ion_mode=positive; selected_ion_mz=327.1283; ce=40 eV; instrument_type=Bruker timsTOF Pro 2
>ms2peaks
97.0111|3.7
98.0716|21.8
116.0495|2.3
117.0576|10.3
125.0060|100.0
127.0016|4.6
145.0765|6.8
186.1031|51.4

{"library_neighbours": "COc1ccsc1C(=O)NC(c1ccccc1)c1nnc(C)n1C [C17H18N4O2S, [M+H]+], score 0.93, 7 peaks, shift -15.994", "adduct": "[M+H]+", "candidate_formulas": "C17H24ClO2P (+2.4 ppm), C17H18N4OS (+2.7 ppm), C11H18ClF3N6 (-7.2 ppm); 53 CHNOPSFCl formulas within 10 ppm", "formula": "C17H18N4OS", "fragments": "186.1031 C11H12N3+, 125.0060 C6H5OS+, 117.0576 C8H7N+, 98.0716 C4H8N3+, 97.0111 C5H5S+", "groups": "amide, benzene ring, thiophene", "smiles": "O=C(NC(c1ccccc1)c1nnc(C)n1C)c1sccc1C", "name": "N-[(4,5-dimethyl-4H-1,2,4-triazol-3-yl)(phenyl)methyl]-3-methylthiophene-2-carboxamide"}
